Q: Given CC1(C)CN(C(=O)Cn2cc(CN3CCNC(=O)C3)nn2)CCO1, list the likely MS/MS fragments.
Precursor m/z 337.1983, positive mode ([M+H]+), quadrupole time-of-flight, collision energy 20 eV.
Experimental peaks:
209.129 999
156.102 632 C8H14NO2+
309.202 624 C14H25N6O2+
337.199 584 C15H25N6O3+
137.071 405
128.107 389 C7H14NO+
142.086 163 C7H12NO2+
114.092 116 C6H12NO+
238.155 109
166.098 58
116.107 56 C6H14NO+
173.129 54
101.071 51 C4H9N2O+
109.077 39
85.076 36 C4H9N2+
281.198 26
98.097 24 C6H12N+
239.155 23
Collision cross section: 180.8
